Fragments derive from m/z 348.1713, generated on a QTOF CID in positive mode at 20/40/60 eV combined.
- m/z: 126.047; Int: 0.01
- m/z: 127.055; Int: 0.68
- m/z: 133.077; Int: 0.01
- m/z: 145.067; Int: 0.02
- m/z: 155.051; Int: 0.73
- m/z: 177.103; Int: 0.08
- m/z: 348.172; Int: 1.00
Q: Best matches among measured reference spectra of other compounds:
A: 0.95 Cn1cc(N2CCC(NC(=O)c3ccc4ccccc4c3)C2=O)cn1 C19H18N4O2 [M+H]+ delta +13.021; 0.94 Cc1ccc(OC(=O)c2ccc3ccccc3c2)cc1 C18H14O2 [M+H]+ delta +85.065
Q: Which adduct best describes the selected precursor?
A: [M+H]+
Q: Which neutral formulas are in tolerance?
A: C15H26ClF4NO (+0.3 ppm), C14H26F4NO2P (+0.8 ppm), C21H21N3O2 (+1.9 ppm); 52 CHNOPSFCl formulas within 10 ppm
Q: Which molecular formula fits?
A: C21H21N3O2
Q: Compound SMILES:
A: O=C(NCc1cccc(N2CCOCC2)n1)c1ccc2ccccc2c1
Q: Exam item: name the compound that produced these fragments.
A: N-{[6-(morpholin-4-yl)pyridin-2-yl]methyl}naphthalene-2-carboxamide
